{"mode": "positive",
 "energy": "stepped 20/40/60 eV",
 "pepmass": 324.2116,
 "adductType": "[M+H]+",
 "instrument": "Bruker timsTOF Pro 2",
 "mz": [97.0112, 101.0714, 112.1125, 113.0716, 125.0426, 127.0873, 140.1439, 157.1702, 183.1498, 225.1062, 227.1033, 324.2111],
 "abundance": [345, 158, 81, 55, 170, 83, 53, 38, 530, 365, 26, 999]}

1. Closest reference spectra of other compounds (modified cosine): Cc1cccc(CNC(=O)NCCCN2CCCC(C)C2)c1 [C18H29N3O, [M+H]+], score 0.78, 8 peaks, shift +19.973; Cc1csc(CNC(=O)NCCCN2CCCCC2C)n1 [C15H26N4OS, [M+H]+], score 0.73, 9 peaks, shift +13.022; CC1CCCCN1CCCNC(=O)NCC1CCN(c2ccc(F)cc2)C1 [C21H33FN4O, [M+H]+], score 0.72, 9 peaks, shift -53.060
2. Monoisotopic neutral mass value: 323.2031
3. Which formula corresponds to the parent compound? C17H29N3OS
4. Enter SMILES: CC(Cc1ccsc1)NC(=O)NCCCN1CCCCC1C
